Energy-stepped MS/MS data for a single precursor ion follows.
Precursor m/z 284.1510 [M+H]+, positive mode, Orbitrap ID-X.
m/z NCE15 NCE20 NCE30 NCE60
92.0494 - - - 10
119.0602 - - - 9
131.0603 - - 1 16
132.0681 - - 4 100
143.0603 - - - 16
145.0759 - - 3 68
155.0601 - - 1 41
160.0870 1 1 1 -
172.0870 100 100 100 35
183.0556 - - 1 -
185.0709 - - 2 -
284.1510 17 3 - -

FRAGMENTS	172.0870 C10H10N3+, 155.0601 C10H7N2+, 145.0759 C9H9N2+, 143.0603 C9H7N2+, 92.0494 C6H6N+
FORMULA	C15H17N5O
SMILES	CC(C)c1noc(CNc2ccccc2-n2cccn2)n1
